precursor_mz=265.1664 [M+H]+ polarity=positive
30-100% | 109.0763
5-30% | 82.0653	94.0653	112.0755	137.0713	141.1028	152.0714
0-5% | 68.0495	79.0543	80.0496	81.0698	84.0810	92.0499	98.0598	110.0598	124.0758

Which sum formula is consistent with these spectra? C13H20N4O2. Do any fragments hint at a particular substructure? 84.0810 = tetrahydropyridinium (piperidine type). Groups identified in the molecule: amide, piperidine, pyrazole. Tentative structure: Cc1cc(C)n(CC(=O)N2CCCC(C(N)=O)C2)n1. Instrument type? Bruker timsTOF Pro 2. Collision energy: 40 eV. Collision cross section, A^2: 156.4.
